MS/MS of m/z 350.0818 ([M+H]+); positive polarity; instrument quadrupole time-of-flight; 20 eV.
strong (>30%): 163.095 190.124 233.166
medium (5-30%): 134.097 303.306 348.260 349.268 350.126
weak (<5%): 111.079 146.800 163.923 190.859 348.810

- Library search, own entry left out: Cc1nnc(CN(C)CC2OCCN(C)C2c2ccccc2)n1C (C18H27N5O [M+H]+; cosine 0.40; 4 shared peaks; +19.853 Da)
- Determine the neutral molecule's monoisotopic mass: 349.0732
- Best-fit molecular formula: C15H15N3O5S
- What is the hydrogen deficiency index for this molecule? 10
- Assigned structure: Cn1cc(S(=O)(=O)N2CC(C(=O)O)c3ccccc32)cc1C(N)=O
